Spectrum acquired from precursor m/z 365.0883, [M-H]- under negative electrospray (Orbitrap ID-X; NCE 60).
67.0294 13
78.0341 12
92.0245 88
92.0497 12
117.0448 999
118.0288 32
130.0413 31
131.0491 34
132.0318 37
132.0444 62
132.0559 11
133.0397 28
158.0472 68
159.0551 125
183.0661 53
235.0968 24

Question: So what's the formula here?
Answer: C18H14N4O5
Question: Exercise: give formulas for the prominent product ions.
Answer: 118.0288 C7H4NO-, 92.0245 C4H2N3-
Question: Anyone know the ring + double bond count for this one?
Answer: 14
Question: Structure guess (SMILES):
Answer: O=C(O)c1cccc(Nc2nccc(Nc3ccc(O)c(C(=O)O)c3)n2)c1
Question: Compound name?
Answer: 5-))2-(3-Carboxyanilino)pyrimidin-4-yl(amino(-2-hydroxybenzoic acid
